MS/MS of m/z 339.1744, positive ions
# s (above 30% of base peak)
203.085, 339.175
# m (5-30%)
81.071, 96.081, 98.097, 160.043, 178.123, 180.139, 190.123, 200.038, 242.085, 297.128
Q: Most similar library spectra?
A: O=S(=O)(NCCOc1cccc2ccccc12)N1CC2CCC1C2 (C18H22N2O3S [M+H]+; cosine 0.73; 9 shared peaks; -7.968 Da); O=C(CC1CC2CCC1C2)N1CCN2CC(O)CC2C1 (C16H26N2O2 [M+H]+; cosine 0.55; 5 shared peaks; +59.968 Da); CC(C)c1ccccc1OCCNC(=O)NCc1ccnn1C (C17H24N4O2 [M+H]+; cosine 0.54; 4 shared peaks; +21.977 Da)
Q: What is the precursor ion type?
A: [M+H]+
Q: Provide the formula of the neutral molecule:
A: C17H26N2O3S
Q: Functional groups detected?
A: sulfonamide, benzene ring, piperidine, pyrrolidine
Q: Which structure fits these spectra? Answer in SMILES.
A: CC(C)c1ccc(OCCNS(=O)(=O)N2CC3CCC2C3)cc1
Q: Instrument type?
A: Bruker timsTOF Pro 2
Q: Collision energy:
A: 20 eV
Q: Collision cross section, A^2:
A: 178.6
